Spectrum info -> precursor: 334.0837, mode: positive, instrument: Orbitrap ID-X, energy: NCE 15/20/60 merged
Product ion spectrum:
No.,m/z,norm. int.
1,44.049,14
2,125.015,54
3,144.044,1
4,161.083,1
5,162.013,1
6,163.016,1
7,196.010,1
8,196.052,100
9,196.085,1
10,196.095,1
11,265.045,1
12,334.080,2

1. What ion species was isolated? [M+H]+
2. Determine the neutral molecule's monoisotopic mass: 333.0768
3. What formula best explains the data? C17H16ClNO4
4. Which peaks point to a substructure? 125.015 = chlorobenzyl
5. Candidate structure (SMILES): O=C(Cc1ccc(Cl)cc1)NCCOc1ccc2c(c1)OCO2
